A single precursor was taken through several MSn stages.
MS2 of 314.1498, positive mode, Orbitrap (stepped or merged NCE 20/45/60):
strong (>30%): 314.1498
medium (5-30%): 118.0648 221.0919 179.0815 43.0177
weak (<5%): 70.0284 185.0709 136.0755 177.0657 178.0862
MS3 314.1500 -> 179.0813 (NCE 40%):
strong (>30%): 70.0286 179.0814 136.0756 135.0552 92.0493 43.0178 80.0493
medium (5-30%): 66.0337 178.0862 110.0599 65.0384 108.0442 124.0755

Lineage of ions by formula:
C17H20N3O3+ -(C8H9NO)-> C9H11N2O2+
Question: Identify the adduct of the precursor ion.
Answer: [M+H]+
Question: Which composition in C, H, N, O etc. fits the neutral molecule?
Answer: C17H19N3O3
Question: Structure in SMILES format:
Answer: CC(=O)c1c(N2CCOCC2)nc(=O)n(-c2ccccc2)c1C
